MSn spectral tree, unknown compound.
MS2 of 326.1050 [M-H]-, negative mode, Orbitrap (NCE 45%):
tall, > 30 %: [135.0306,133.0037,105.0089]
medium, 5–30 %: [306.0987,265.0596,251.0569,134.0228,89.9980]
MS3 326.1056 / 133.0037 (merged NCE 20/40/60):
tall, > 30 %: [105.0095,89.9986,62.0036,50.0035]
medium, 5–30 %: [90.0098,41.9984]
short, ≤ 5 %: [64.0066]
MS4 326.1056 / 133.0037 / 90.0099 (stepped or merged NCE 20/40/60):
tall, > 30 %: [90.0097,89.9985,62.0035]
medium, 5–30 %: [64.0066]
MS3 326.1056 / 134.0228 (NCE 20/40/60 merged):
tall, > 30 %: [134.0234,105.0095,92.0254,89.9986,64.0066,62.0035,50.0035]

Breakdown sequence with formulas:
C16H13FN5O2-, minus C11H11FNO gives C5H2N4O-
Formula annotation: C16H14FN5O2. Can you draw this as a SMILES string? O=C(c1[nH]nc2nc[nH]c(=O)c12)N(Cc1ccccc1F)C1CC1.
